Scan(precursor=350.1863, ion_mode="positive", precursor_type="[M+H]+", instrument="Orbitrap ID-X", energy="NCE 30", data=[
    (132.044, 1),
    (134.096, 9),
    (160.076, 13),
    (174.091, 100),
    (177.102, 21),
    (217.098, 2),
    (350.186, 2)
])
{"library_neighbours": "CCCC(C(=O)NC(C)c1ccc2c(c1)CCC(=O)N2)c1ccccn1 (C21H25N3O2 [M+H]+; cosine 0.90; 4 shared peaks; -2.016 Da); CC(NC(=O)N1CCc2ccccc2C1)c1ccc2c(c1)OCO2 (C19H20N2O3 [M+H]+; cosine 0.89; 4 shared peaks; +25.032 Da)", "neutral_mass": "349.1790", "candidate_formulas": "C21H23N3O2 (0.0 ppm), C14H28F4NO2P (-1.0 ppm), C9H26F2N7O3P (-3.6 ppm), C19H28NO3P (-4.7 ppm), C10H25F2N5O6 (+5.0 ppm); 20 CHNOPSFCl formulas within 5 ppm", "formula": "C21H23N3O2", "fragments": "177.102 C10H13N2O+, 174.091 C11H12NO+, 160.076 C10H10NO+, 134.096 C9H12N+", "smiles": "C1CCN(C(=O)NC2CC(=O)N(c3ccc(C)cc3)C2)c2ccccc21"}
